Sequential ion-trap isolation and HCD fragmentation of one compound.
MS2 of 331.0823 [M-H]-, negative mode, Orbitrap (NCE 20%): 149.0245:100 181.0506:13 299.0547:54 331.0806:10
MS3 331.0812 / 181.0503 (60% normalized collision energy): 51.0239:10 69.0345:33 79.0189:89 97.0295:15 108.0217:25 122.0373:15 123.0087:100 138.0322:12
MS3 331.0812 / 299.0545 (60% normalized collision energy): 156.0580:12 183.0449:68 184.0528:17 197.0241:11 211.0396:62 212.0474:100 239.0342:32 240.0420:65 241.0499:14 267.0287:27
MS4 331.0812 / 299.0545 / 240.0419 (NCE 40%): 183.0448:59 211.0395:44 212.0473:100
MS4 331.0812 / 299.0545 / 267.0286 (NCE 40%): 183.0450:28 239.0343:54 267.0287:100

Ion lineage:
C17H15O7-, minus C8H6O3 gives C9H9O4-
C17H15O7-, minus CH4O gives C16H11O6-, minus C2H3O2 gives C14H8O4-
C17H15O7-, minus CH4O gives C16H11O6-, minus CH4O gives C15H7O5-
Q: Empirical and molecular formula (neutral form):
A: C17H16O7
Q: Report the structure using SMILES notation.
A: COC(=O)c1cc(O)cc(OC)c1C(=O)c1c(O)cc(C)cc1O
Q: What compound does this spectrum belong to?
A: Sulochrin
Q: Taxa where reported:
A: Aspergillus terreus, Penicillium glabrum, Penicillium implicatum, among others
